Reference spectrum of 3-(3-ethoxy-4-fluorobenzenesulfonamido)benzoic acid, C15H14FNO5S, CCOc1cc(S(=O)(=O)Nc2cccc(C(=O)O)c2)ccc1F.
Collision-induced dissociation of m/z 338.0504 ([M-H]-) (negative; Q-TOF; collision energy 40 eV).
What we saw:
110.0182(7) = C6H3FO-
111.0255(7) = C6H4FO-
126.0122(8)
139.0561(10) = C8H8FO-
161.0424(3)
173.9791(3) = C6H3FO3S-
174.0484(13)
174.9871(33) = C6H4FO3S-
200.0521(20)
201.0597(52)
203.0184(9) = C8H8FO3S-
265.0225(100) = C12H8FNO3S-
